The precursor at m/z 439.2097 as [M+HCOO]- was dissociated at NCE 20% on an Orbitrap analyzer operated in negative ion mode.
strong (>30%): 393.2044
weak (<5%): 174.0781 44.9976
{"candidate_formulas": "C17H31FN2O7 (-0.1 ppm), C21H26N6O2 (-0.6 ppm), C18H30ClF3N4 (+1.0 ppm), C18H35O7P (-1.4 ppm), C19H31N4O3P (-4.8 ppm); 37 CHNOPSFCl formulas within 5 ppm", "formula": "C21H26N6O2", "neutral_losses": "CH2O2 (formic acid from the adduct) to 393.2044", "smiles": "CCCCOc1ccc(C(=O)NCCNc2cc(-n3ccnc3C)ncn2)cc1"}
